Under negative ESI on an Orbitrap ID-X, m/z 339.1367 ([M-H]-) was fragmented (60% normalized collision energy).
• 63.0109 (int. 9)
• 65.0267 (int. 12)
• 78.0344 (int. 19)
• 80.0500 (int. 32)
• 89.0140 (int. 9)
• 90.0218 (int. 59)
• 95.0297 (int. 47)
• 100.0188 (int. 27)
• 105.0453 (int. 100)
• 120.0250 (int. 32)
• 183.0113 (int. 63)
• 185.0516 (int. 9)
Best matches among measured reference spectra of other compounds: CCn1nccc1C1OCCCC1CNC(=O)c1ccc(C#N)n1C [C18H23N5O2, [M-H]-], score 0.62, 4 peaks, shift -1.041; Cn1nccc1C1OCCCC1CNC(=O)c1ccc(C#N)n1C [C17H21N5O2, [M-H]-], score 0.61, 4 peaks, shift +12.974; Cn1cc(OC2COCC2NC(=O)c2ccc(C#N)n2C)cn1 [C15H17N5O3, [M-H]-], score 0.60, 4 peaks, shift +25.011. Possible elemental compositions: C17H17FN6O (-2.4 ppm), C12H26ClN4O3P (+2.6 ppm), C9H19ClF2N10 (-3.2 ppm), C15H26ClFO5 (-3.8 ppm); 30 CHNOPSFCl formulas within 5 ppm. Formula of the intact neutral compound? C17H17FN6O. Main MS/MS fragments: 120.0250 C7H3FN-, 95.0297 C6H4F-, 80.0500 C5H6N-. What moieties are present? amide; benzene ring; pyrazole; aryl fluoride. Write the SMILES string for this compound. Cn1cc(-c2cn(C(C(=O)NC3CC3)c3ccc(F)cc3)nn2)cn1.
